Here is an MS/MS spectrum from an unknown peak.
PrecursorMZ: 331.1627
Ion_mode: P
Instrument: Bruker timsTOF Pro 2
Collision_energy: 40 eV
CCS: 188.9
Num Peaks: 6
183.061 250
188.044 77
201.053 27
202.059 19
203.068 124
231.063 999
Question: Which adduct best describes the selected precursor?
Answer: [M+H]+
Question: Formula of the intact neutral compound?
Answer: C19H20F2N2O
Question: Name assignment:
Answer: 1-(1-{2,4'-difluoro-2'-methyl-[1,1'-biphenyl]-4-carbonyl}pyrrolidin-3-yl)methanamine
Question: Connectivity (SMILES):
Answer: Cc1cc(F)ccc1-c1ccc(C(=O)N2CCC(CN)C2)cc1F
